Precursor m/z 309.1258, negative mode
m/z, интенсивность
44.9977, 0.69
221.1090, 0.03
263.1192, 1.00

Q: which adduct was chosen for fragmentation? [M+HCOO]-. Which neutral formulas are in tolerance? C14H17FN2O2 (+0.7 ppm), C16H21ClO (-1.9 ppm), C11H18F2N2O3 (-3.6 ppm), C9H18ClFN6 (+4.0 ppm); 6 CHNOPSFCl formulas within 5 ppm. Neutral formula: C14H17FN2O2. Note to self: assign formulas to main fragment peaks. 263.1192 C14H16FN2O2-. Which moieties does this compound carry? amide; benzene ring; piperidine; aryl fluoride. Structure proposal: CC(=O)N1CCC(NC(=O)c2ccc(F)cc2)CC1. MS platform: Orbitrap ID-X. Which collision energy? NCE 15%.
